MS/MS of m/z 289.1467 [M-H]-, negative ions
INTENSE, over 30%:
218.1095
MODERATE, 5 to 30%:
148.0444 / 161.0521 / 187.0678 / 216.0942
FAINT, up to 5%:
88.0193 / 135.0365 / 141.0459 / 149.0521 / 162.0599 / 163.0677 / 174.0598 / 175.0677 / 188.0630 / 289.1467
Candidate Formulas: C15H27FS2 (+0.5 ppm), C15H19FN4O (-1.1 ppm), C7H21ClF2N8 (-2.1 ppm), C18H18N4 (+2.9 ppm), C14H23FO5 (+3.5 ppm); 9 CHNOPSFCl formulas within 5 ppm
Formula: C15H19FN4O
Smiles: CCNC(=O)N1CCC(c2nc3c(F)cccc3[nH]2)CC1
Instrument: Orbitrap ID-X, MSn scans merged into one pseudo-MS2
Collision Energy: stepped or merged NCE 15/20/40/60
